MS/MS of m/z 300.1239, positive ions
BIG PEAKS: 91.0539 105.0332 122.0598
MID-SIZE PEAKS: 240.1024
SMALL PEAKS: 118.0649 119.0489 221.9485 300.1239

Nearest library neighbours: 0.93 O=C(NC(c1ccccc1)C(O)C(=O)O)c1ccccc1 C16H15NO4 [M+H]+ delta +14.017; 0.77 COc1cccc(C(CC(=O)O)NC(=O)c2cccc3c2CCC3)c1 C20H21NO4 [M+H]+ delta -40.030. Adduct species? [M+H]+. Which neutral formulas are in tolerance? C12H20F3NO2S (-0.2 ppm), C18H13N5 (-1.6 ppm), C17H17NO4 (+2.9 ppm), C11H19F2NO6 (-4.7 ppm); 14 CHNOPSFCl formulas within 5 ppm. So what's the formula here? C17H17NO4. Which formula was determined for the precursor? C17H18NO4+. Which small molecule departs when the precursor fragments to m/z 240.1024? C2H4O2. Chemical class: Benzene and substituted derivatives / Benzoic acids and derivatives. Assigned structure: COC(=O)C(O)C(NC(=O)c1ccccc1)c1ccccc1. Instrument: Orbitrap ID-X. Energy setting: 15% (normalized).
